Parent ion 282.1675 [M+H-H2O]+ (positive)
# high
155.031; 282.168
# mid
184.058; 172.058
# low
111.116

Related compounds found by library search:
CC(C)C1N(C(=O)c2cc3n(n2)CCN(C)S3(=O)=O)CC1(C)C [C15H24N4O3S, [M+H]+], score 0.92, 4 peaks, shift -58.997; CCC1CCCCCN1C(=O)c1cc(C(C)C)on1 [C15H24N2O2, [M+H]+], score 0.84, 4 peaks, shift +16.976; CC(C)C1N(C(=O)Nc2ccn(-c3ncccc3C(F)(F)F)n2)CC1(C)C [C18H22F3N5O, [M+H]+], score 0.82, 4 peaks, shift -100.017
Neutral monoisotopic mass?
299.1697
Give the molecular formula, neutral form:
C16H23F2NO2
Any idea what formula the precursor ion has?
C16H22F2NO+
Fragment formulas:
184.058 C9H8F2NO+, 172.058 C8H8F2NO+, 155.031 C8H5F2O+
Substructures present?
amide; alcohol; benzene ring; aryl fluoride
Connectivity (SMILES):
CCC(CC)(CCO)CNC(=O)c1cc(C)c(F)cc1F
Which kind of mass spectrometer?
Bruker timsTOF Pro 2
Which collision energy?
20 eV
Collision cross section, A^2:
162.4
